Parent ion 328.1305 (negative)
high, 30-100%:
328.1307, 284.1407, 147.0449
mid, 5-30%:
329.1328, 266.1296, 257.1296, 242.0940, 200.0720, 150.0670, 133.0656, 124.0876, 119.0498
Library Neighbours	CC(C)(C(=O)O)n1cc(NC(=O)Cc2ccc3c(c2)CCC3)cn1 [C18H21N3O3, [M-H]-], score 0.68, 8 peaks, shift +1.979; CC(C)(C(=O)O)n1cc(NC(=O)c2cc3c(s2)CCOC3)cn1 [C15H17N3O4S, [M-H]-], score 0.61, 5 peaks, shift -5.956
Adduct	[M-H]-
Formula	C17H19N3O4
Precursor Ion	C17H18N3O4-
Fragments	284.1407 C16H18N3O2-; 242.0940 C13H12N3O2-; 147.0449 C9H7O2-; 133.0656 C9H9O-; 119.0498 C8H7O-
Smiles	CC(C)(C(=O)O)n1cc(NC(=O)C2COc3ccccc3C2)cn1
Name	2-[4-(3,4-dihydro-2H-1-benzopyran-3-amido)-1H-pyrazol-1-yl]-2-methylpropanoic acid
Instrument	Bruker timsTOF Pro 2
Collision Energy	20/40/60 eV combined
Ccs	179.6
